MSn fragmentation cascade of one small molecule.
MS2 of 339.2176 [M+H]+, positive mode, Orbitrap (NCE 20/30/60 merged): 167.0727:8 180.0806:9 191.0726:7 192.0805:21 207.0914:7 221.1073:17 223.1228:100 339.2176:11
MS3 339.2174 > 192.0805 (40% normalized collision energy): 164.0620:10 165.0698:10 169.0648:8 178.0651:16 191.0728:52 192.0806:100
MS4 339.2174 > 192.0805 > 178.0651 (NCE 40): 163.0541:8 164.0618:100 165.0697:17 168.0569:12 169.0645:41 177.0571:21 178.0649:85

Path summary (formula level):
C20H27N4O+ -(C6H17N3O)-> C14H10N+ -(CH2)-> C13H8N+
formula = C20H26N4O
name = Lisuride
smiles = CCN(CC)C(=O)NC1C=C2c3cccc4[nH]cc(c34)CC2N(C)C1
